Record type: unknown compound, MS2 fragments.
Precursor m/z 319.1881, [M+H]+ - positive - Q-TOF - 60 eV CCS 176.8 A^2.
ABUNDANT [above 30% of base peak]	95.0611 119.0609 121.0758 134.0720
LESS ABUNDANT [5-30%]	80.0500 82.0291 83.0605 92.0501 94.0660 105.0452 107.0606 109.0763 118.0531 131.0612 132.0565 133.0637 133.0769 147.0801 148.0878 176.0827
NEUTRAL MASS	318.1804
PRECURSOR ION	C15H23N6O2+
FRAGMENTS	148.0878 C8H10N3+, 134.0720 C7H8N3+, 121.0758 C7H9N2+, 119.0609 C7H7N2+, 95.0611 C5H7N2+
FORMULA	C15H22N6O2
RDBE	8
GROUPS	lactam; secondary amine; pyrazole
SMILES	CCCc1noc(CNC2CC(=O)N(C)C2c2ccnn2C)n1
